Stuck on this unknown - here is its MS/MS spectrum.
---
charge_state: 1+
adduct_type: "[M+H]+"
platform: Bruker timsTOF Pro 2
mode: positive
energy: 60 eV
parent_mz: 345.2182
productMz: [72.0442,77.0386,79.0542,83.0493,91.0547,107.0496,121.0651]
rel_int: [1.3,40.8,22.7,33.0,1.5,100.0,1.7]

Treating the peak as [M+H]+ leaves a neutral of 345.2182 - 1.0073 = 344.2109 Da.
Formula: C20H28N2O3, +2.7 ppm, RDBE 8 (one of 27 candidates at 10 ppm).
Working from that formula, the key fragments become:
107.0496 C7H7O+, loss of C13H22N2O2
83.0493 C5H7O+, loss of C15H22N2O2
79.0542 C6H7+, loss of C14H22N2O3
77.0386 C6H5+, loss of C14H24N2O3; phenyl
It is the C20H28N2O3 compound drawn as CC1CC1C(=O)NCCC(=O)NCc1ccccc1OC1CCCC1.
